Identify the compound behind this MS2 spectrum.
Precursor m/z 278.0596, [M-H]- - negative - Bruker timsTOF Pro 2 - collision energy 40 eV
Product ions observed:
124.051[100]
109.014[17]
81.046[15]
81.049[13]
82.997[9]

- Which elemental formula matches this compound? C12H13N3O3S
- Annotated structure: Cn1nccc1C(=O)NC(CC(=O)O)c1cccs1
- Any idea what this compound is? 3-[(1-methyl-1H-pyrazol-5-yl)formamido]-3-(thiophen-2-yl)propanoic acid
